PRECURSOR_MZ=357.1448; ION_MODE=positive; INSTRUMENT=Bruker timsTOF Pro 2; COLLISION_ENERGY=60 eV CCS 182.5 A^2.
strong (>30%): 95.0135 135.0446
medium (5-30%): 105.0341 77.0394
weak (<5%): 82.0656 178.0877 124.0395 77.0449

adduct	[M+H]+
neutral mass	356.1372
precursor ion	C19H21N2O5+
fragments	135.0446 C8H7O2+; 105.0341 C7H5O+; 95.0135 C5H3O2+; 77.0394 C6H5+
diagnostic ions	135.0446 = methylenedioxybenzyl or methoxybenzoyl, 77.0394 = phenyl
formula	C19H20N2O5
rdbe	11
groups	amide, benzene ring, piperidine, furan
smiles	O=C(Cc1ccc2c(c1)OCO2)NC1CCN(C(=O)c2ccoc2)CC1
